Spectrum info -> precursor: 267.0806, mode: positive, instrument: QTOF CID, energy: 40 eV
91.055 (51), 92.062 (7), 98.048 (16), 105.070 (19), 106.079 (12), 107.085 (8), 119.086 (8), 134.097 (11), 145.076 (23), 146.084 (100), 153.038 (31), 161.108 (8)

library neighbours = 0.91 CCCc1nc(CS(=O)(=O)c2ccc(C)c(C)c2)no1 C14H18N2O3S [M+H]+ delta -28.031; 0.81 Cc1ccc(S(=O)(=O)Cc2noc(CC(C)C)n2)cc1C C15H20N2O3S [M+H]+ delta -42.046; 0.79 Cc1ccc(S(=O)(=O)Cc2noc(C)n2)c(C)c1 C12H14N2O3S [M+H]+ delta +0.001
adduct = [M+H]+
candidate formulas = C12H12ClFN4 (-0.5 ppm), C12H11F5O (+1.2 ppm), C12H14N2O3S (+3.0 ppm), C10H19O4PS (-3.2 ppm), C14H12F2O3 (-8.0 ppm); 33 CHNOPSFCl formulas within 10 ppm
formula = C12H14N2O3S
precursor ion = C12H15N2O3S+
smiles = o1nc(CS(=O)(=O)c2ccc(C)c(C)c2)nc1C
